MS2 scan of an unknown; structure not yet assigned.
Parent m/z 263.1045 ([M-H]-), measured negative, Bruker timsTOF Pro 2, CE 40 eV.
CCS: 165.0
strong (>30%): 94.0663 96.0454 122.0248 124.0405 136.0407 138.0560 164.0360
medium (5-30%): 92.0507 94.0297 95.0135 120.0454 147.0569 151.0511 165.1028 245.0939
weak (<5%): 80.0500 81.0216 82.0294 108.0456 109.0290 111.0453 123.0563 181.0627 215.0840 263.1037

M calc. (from [M-H]-): 263.1045 + 1.0073 = 264.1118 Da
18 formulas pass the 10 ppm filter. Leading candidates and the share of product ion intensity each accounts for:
C10H17FN2O5 -1.4 ppm, 71%
C13H16N2O4 +2.9 ppm, 100%
C7H17N6O3P +6.8 ppm, 99%
C13H16N2O4 accounts for the largest share of fragment intensity and is selected (+2.9 ppm, RDBE 7).
What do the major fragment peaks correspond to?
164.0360 C8H6NO3-, loss of C5H9NO
138.0560 C7H8NO2-, loss of C6H7NO2
136.0407 C7H6NO2-, loss of C6H9NO2
124.0405 C6H6NO2-, loss of C7H9NO2
122.0248 C6H4NO2-, loss of C7H11NO2
120.0454 C7H6NO-, loss of C6H9NO3
96.0454 C5H6NO-, loss of C8H9NO3
94.0663 C6H8N-, loss of C7H7NO4
94.0297 C5H4NO-, loss of C8H11NO3
Correct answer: Cc1cc(O)cc(=O)n1CC(=O)NC1C2COCC21 with formula C13H16N2O4
